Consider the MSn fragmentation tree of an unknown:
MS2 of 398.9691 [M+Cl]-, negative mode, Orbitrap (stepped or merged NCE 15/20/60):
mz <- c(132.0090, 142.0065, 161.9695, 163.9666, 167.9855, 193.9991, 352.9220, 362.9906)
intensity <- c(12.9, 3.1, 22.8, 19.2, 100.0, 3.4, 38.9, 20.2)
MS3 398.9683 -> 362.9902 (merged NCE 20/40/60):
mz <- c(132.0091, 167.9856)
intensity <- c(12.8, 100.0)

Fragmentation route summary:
C14H9Cl3F3N2O2- -(ClH)-> C14H8Cl2F3N2O2-
Formula	C14H9Cl2F3N2O2
Smiles	O=C(Nc1cc(Cl)ccc1O)Nc1cc(C(F)(F)F)ccc1Cl
